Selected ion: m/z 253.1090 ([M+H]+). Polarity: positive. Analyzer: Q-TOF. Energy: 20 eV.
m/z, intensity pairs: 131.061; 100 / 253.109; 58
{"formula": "C14H12N4O", "smiles": "O=C(NCc1cn2ccccc2n1)c1ccncc1", "name": "N-({imidazo[1,2-a]pyridin-2-yl}methyl)pyridine-4-carboxamide"}
